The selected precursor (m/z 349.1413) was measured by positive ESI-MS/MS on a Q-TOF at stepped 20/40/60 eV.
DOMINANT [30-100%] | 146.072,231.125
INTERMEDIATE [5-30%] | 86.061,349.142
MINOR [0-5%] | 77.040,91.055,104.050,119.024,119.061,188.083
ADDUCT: [M+H]+
FORMULA: C18H16N6O2
SMILES: n1(-c2ccccc2)ncnc1C1COCCN1C(=O)c1cc(C#N)c[nH]1
